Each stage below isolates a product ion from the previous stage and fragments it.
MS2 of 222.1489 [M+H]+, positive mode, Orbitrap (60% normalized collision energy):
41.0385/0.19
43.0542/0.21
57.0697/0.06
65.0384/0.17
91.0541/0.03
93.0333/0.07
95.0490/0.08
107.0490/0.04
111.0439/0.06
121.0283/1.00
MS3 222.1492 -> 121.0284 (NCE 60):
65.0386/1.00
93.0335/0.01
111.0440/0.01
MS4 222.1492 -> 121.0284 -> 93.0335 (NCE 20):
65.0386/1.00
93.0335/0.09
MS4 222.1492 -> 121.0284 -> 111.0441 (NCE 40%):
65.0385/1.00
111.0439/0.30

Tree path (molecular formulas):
C13H20NO2+ -(C6H15N)-> C7H5O2+ -(CO)-> C6H5O+
- Which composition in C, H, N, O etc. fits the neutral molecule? C13H19NO2
- Proper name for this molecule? exalamide
- SMILES: CCCCCCOc1ccccc1C(N)=O
